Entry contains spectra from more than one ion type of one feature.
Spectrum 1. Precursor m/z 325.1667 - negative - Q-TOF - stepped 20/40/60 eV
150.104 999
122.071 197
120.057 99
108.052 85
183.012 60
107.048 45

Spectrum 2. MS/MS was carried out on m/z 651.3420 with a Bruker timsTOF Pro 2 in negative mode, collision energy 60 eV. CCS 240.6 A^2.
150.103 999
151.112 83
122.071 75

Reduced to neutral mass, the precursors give 326.1740 from 325.1667 as [M-H]-; 326.1746 from 651.3420 as [2M-H]-.
Formula	C18H22N4O2
Fragments	from the [2M-H]- precursor, 150.103 C8H12N3-, 122.071 C6H8N3-
Smiles	C(c1nnc(C2CCC2)n1C)N1Cc2ccccc2C(C(=O)O)C1
Name	2-[(5-cyclobutyl-4-methyl-4H-1,2,4-triazol-3-yl)methyl]-1,2,3,4-tetrahydroisoquinoline-4-carboxylic acid
